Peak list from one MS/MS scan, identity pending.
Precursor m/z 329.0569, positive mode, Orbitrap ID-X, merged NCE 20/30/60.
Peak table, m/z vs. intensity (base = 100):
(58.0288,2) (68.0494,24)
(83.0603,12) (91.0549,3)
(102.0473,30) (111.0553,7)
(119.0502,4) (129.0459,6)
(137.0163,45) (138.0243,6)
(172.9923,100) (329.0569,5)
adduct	[M+H]+
neutral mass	328.0494
precursor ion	C13H15Cl2N4O2+
fragments	138.0243 C8H7Cl+, 137.0163 C8H6Cl+, 102.0473 C8H6+, 68.0494 C4H6N+
diagnostic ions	91.0549 = benzyl/tropylium
formula	C13H14Cl2N4O2
smiles	Clc1ccc(C(C)NC(=O)Cn2cc(CO)nn2)c(Cl)c1
